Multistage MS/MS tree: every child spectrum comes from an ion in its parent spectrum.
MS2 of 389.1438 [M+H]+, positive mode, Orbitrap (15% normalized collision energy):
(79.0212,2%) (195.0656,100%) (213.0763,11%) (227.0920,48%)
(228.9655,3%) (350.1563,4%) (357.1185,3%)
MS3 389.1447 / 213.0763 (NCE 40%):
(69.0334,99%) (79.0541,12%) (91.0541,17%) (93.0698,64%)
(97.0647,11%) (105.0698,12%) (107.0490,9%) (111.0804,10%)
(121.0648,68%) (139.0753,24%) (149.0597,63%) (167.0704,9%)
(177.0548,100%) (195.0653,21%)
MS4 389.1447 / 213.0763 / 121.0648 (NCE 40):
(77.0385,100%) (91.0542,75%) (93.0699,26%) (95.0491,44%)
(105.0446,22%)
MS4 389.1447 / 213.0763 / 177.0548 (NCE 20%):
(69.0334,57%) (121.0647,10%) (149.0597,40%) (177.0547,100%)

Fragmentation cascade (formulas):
C17H25O10+, minus C7H12O5 gives C10H13O5+, minus C2H4O4 gives C8H9O+
C17H25O10+, minus C7H12O5 gives C10H13O5+, minus H4O2 gives C10H9O3+
Question: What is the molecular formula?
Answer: C17H24O10
Question: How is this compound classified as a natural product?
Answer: Terpenoids / Monoterpenoids
Question: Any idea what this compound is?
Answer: Verbenalin
Question: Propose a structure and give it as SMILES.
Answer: COC(=O)C1=COC(OC2OC(CO)C(O)C(O)C2O)C2C(C)CC(=O)C12
